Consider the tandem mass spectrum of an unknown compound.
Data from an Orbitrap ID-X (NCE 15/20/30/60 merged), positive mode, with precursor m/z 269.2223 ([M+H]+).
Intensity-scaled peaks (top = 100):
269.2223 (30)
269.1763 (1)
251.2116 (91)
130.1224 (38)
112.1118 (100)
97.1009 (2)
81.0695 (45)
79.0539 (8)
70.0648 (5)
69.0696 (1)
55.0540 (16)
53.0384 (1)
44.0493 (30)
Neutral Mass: 268.2151
Precursor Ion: C15H29N2O2+
Fragments: 251.2116 C15H27N2O+, 130.1224 C7H16NO+, 112.1118 C7H14N+, 81.0695 C6H9+, 79.0539 C6H7+, 70.0648 C4H8N+, 55.0540 C4H7+, 44.0493 C2H6N+
Formula: C15H28N2O2
Groups: alcohol, urea
Smiles: CN(CC1(O)CCCC1)C(=O)NC1CCCCCC1
